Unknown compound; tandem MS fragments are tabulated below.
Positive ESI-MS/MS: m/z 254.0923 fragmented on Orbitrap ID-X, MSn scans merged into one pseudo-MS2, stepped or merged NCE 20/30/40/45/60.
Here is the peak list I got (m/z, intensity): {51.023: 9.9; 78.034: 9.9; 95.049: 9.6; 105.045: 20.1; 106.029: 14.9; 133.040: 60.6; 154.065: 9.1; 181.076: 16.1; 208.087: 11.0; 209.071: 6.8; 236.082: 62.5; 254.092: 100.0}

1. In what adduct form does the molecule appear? [M+H]+
2. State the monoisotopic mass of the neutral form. 253.0851
3. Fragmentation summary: 236.082 C14H10N3O+; 208.087 C13H10N3+; 51.023 C4H3+
4. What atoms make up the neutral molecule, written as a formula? C14H11N3O2
5. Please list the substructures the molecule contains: carboxylic acid, benzene ring, pyrazole
6. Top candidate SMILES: O=C(O)c1c[nH]cc1-c1cnn(-c2ccccc2)c1
7. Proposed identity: 4-(1-phenyl-1H-pyrazol-4-yl)-1H-pyrrole-3-carboxylic acid
